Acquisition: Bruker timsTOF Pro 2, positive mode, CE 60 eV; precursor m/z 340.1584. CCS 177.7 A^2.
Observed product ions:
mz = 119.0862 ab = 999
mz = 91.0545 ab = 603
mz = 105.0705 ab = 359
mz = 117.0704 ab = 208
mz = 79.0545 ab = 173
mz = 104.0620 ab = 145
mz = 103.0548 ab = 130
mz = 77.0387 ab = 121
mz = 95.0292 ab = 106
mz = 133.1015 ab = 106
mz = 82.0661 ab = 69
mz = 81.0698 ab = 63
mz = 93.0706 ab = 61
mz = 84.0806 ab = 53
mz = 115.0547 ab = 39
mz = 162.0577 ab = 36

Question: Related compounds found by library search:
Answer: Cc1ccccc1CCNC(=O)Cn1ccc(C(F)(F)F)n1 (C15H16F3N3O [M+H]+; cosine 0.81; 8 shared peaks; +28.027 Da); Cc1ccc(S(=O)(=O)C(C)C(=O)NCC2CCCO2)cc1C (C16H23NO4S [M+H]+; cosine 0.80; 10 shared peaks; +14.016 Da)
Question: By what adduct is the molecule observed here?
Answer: [M+H]+
Question: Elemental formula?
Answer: C17H25NO4S
Question: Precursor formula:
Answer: C17H26NO4S+
Question: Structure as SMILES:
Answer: CCc1ccc(CCC(=O)NCC2(O)CCS(=O)(=O)CC2)cc1
